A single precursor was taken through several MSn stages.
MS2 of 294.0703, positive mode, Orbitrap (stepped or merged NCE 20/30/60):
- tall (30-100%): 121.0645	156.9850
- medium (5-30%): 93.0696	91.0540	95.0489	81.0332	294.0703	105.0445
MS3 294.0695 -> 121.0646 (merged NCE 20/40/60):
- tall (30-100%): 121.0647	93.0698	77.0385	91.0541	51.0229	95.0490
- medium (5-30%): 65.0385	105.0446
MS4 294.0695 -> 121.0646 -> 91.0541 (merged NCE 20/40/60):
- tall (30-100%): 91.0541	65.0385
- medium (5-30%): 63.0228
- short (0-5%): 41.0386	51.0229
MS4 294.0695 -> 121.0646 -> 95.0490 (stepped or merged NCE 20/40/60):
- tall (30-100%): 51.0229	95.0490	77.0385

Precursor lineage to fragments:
C15H14ClFNO2+ -(C7H5ClFNO)-> C8H9O+ -(CH2O)-> C7H7+
C15H14ClFNO2+ -(C7H5ClFNO)-> C8H9O+ -(C2H2)-> C6H7O+
1. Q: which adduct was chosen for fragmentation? [M+H-H2O]+
2. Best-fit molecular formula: C15H15ClFNO3
3. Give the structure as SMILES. c1ccc(CC(C)(O)CNC(=O)c2c(F)cccc2Cl)o1
